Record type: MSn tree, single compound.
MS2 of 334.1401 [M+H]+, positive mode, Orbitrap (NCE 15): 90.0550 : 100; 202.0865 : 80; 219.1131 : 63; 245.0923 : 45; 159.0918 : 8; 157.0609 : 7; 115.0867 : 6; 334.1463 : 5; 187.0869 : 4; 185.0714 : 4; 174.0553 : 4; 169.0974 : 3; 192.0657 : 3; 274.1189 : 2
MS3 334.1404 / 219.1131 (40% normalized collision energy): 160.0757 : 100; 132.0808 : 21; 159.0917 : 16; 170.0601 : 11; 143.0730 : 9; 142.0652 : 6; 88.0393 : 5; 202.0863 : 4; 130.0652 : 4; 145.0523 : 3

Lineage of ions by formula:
C16H20N3O5+, minus C4H5NO3 gives C12H15N2O2+
{"formula": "C16H19N3O5", "smiles": "COC(=O)CNC(=O)NC(Cc1c[nH]c2ccccc12)C(=O)OC"}
